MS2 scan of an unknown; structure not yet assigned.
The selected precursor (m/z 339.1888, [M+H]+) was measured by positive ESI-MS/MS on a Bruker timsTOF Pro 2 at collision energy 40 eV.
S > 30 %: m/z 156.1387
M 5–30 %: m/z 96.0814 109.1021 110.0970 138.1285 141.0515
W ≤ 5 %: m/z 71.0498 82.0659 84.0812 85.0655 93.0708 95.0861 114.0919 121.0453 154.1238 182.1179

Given [M+H]+, one obtains M = 339.1888 - 1.0073 = 338.1815 Da.
Neutral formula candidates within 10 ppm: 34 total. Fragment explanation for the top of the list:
C18H24F2N2O2 +2.8 ppm, 100%
C11H21F3N8O +7.3 ppm, 98%
C17H26N2O5 -7.8 ppm, 98%
m/z 121.0453 is explained by C18H24F2N2O2 as C8H6F+; no subformula of C17H26N2O5 matches it.
Most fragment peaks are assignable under C18H24F2N2O2, so it is kept (+2.8 ppm, RDBE 7).
Diagnostic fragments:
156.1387 C9H18NO+, loss of C9H7F2NO
141.0515 C8H7F2+, loss of C10H18N2O2
138.1285 C9H16N+, loss of C9H9F2NO2
109.1021 C8H13+, loss of C10H12F2N2O2
96.0814 C6H10N+, loss of C12H15F2NO2
Matched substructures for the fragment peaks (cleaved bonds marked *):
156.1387 *N1CCC(C2CCCO2)CC1
141.0515 *CCc1cc(F)ccc1F
Solution: N-[2-(2,5-difluorophenyl)ethyl]-4-(oxolan-2-yl)piperidine-1-carboxamide (C18H24F2N2O2), SMILES O=C(NCCc1cc(F)ccc1F)N1CCC(C2CCCO2)CC1.
